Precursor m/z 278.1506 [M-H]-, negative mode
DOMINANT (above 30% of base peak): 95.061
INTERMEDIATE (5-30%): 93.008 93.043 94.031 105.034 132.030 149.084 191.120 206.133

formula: C14H21N3O3
fragments: 191.120 C11H15N2O-; 95.061 C5H7N2-; 93.008 C4HN2O-
smiles: C1CCN(C(=O)c2cnn(CC)c2)C(CCC(=O)O)C1
instrument: Bruker timsTOF Pro 2
collision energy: 60 eV
ccs: 176.5
